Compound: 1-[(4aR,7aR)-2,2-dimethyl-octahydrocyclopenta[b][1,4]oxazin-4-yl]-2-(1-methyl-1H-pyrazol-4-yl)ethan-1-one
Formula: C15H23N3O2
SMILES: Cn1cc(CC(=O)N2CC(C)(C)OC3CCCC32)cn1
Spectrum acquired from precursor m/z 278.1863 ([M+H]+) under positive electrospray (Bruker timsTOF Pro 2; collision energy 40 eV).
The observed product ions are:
- above 30% of base peak: 95.061
- 5-30%: 278.187, 156.139, 138.128, 123.056, 72.081
- below 5%: 84.082
